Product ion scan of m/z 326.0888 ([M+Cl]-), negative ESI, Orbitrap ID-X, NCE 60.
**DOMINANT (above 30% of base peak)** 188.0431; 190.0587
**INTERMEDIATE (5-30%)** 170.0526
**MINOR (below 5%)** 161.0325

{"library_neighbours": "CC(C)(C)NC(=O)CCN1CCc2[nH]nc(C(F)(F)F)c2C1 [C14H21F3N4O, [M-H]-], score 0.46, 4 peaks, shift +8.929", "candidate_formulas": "C12H16F3N3O2 (-0.2 ppm), C10H13N9O2 (+0.6 ppm), C17H19ClFN (+1.4 ppm), C10H21N5OS2 (+2.2 ppm), C15H18FN3S (-3.9 ppm); 10 CHNOPSFCl formulas within 5 ppm", "formula": "C12H16F3N3O2", "fragments": "161.0325 C6H4F3N2-", "smiles": "CC(C)(C)OC(=O)N1CCc2c(C(F)(F)F)n[nH]c2C1"}
